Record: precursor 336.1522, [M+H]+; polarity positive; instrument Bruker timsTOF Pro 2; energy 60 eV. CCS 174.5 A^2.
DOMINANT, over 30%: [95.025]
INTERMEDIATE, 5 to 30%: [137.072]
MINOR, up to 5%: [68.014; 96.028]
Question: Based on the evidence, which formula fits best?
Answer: C17H19F2N3O2
Question: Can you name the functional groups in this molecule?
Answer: amide, alcohol, benzene ring, pyrrolidine, imidazole, aryl fluoride
Question: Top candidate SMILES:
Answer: CC(C)n1cnc(C(=O)N2CC(O)CC2c2cc(F)ccc2F)c1
Question: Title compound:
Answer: 5-(2,5-difluorophenyl)-1-[1-(propan-2-yl)-1H-imidazole-4-carbonyl]pyrrolidin-3-ol
